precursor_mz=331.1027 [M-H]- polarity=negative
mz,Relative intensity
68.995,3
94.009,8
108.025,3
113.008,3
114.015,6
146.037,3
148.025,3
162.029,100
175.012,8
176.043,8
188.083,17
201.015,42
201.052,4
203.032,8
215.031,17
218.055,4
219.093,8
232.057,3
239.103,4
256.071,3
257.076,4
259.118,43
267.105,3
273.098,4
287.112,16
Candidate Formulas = C13H15F3N4O3 (+1.1 ppm), C18H21ClN2S (-4.3 ppm), C21H17ClN2 (+5.9 ppm), C10H24N2O6S2 (+7.2 ppm); 74 CHNOPSFCl formulas within 10 ppm
Formula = C13H15F3N4O3
Fragments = 287.112 C12H14F3N4O-; 259.118 C11H14F3N4-; 188.083 C10H10N3O-; 176.043 C6H5F3N3-; 162.029 C5H3F3N3-
Neutral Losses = CO2 (carbon dioxide) to 287.112
Smiles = O=C(O)CN1CCCCC(Nc2ccc(C(F)(F)F)nn2)C1=O
Instrument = Bruker timsTOF Pro 2
Collision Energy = 40 eV
Ccs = 183.3
